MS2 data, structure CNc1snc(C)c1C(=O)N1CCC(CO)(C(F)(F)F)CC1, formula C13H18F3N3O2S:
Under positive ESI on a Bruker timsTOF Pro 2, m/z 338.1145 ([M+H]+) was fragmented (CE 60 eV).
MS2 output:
30-100%: 114.001, 155.028 | 5-30%: 74.006, 82.029 [C4H4NO+], 84.974, 86.006, 97.045, 100.022 [C4H6NS+], 128.017 [C5H6NOS+], 146.078 [C7H10F2N+], 166.084 [C7H11F3N+], 184.095 [C7H13F3NO+] | 0-5%: 114.072, 126.001 [C5H4NOS+], 126.072, 144.082 [C7H11FNO+]
